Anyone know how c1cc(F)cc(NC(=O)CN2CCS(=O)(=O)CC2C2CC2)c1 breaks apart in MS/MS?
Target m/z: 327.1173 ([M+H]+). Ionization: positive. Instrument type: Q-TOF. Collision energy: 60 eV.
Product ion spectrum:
+++, 30-100%: 124.0563 [C7H7FN+],94.0653 [C6H8N+],67.0541 [C5H7+],80.0499 [C5H6N+],108.0816 | ++, 5-30%: 122.0973,65.0390 [C5H5+],79.0543 [C6H7+],77.0387 [C6H5+],95.0306 [C6H4F+],82.0654 [C5H8N+],97.0453 [C6H6F+],81.0702 [C6H9+],103.0294,68.0496 [C4H6N+],96.0374 [C6H5F+],95.0731 [C6H9N+],66.0470 [C5H6+],120.0121 [C3H6NO2S+],146.0283
Collision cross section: 175.1
